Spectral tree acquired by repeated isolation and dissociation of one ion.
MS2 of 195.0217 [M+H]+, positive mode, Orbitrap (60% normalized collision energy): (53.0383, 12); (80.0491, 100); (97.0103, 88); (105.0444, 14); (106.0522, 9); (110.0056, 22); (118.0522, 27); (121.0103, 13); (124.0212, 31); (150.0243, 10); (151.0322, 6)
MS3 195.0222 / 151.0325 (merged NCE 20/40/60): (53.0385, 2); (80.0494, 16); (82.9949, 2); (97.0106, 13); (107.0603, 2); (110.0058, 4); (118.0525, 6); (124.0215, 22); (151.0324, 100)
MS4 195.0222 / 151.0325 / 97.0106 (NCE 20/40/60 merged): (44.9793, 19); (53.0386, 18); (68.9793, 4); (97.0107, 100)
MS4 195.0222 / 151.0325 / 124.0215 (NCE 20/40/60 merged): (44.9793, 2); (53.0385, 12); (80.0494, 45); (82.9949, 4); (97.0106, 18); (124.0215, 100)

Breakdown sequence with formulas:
C8H7N2O2S+, minus CO2 gives C7H7N2S+, minus C2H2N2 gives C5H5S+
C8H7N2O2S+, minus CO2 gives C7H7N2S+, minus CHN gives C6H6NS+
{"formula": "C8H6N2O2S", "smiles": "O=C(O)c1ccc(-c2ccn[nH]2)s1"}
